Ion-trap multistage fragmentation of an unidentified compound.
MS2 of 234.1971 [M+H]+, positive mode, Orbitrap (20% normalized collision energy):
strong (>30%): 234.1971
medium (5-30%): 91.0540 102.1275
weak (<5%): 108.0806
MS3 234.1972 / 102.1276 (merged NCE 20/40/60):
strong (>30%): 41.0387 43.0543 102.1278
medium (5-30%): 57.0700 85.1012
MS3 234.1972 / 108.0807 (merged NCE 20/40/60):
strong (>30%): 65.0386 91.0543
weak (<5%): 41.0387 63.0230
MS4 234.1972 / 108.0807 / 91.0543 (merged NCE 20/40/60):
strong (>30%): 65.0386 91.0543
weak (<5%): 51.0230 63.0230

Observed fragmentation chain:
C14H24N3+, minus C8H8N2 gives C6H16N+
C14H24N3+, minus C7H14N2 gives C7H10N+, minus H3N gives C7H7+
Question: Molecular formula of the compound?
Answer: C14H23N3
Question: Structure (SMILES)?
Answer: CCCCCCNC(N)=NCc1ccccc1
Question: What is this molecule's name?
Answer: 1-Benzyl-3-hexylguanidine
